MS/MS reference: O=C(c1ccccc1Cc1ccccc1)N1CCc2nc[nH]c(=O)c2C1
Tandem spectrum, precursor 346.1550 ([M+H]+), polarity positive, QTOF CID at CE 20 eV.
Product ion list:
108.045,12 (C6H6NO+);
123.056,2 (C6H7N2O+);
135.056,16 (C7H7N2O+);
152.082,22 (C7H10N3O+);
195.081,54 (C14H11O+);
346.156,100 (C21H20N3O2+)
Collision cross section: 175.7
